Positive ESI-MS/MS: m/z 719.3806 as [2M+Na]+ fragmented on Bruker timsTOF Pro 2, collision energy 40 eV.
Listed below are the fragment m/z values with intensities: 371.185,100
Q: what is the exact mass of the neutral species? 348.1950. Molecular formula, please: C21H24N4O. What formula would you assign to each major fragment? 371.185 C21H24N4NaO+.
